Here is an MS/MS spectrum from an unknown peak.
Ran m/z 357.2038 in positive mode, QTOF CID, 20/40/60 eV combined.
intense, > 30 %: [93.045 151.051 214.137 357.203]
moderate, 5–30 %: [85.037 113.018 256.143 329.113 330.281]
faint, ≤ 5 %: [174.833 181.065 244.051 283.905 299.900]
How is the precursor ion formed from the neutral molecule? [M+H]+
For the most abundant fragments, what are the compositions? 151.051 C7H7N2O2+; 93.045 C5H5N2+
Deduce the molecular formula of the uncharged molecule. C18H24N6O2
Compute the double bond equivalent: 10
Predicted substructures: amide, pyrrolidine
SMILES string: Cn1cc(C(N)=O)cc1C(=O)N1CCCC1c1nnc2n1CCCCC2
